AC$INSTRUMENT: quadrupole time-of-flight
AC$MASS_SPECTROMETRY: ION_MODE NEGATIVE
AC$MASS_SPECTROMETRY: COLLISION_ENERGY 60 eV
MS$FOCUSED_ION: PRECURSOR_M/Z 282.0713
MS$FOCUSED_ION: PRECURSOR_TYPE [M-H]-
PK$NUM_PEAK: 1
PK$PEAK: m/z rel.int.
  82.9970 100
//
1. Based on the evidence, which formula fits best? C15H13N3OS
2. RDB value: 11
3. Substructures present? amide; benzene ring; thiophene; pyrazole
4. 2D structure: Cc1cc(NC(=O)c2cccs2)n(-c2ccccc2)n1
